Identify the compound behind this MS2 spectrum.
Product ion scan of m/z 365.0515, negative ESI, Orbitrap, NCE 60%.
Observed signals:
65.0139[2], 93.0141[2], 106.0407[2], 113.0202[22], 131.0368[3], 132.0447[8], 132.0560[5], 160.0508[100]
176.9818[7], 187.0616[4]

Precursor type [M-H]-; M(neutral) = 365.0515 + 1.0073 = 366.0588 Da.
Mass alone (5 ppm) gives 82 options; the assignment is C15H12F2N4O3S, error -2.8 ppm, RDBE 11.
Fragment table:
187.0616 C9H7N4O-, loss of C6H4F2O2S
160.0508 C8H6N3O-, loss of C7H5F2NO2S
132.0560 C7H6N3-, loss of C8H5F2NO3S
113.0202 C6H3F2-, loss of C9H8N4O3S
Substructure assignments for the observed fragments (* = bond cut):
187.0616 *N1CCc2nc3cc[nH]n3c(=O)c2C1
113.0202 *c1cc(F)cc(F)c1
Everything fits O=c1c2c(nc3cc[nH]n13)CCN(S(=O)(=O)c1cc(F)cc(F)c1)C2, a C15H12F2N4O3S molecule.
